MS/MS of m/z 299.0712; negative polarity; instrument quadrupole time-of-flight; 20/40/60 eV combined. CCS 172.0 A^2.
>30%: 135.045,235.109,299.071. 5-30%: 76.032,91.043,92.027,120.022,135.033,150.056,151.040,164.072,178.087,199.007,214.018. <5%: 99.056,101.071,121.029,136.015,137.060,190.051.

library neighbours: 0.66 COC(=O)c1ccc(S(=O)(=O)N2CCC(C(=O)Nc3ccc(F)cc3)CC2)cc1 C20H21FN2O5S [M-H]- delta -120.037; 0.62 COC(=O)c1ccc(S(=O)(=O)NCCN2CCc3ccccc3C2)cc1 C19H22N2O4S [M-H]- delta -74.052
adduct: [M-H]-
formula: C12H16N2O5S
rdbe: 6
smiles: CCNC(=O)CNS(=O)(=O)c1ccc(C(=O)OC)cc1
